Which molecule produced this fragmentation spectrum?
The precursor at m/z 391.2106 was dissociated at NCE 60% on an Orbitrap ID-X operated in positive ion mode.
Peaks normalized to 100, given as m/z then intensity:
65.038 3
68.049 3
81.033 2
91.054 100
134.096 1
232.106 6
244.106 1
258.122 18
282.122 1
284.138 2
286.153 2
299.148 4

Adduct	[M+H]+
Formula	C21H25F3N4
Groups	tertiary amine, aniline nitrogen, benzene ring, piperazine, pyrimidine, trifluoromethyl
Smiles	N1(Cc2ccccc2)CCN(c2nc3c(c(C(F)(F)F)n2)CCCCC3)CC1
